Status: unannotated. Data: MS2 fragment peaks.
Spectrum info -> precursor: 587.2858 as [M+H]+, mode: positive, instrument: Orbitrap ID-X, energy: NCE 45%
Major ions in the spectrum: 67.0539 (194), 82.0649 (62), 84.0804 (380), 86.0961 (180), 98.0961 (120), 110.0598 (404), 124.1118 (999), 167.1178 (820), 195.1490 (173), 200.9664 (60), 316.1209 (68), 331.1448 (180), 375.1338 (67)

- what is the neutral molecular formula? C33H38N4O6
- NP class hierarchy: Alkaloids; Tryptophan alkaloids
- Proposed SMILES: CCc1c2c(nc3ccc(OC(=O)N4CCC(N5CCCCC5)CC4)cc13)-c1cc3c(c(=O)n1C2)COC(=O)C3(O)CC
- Library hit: irinotecan
- What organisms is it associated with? Taiwanofungus camphoratus, Glycyrrhiza glabra
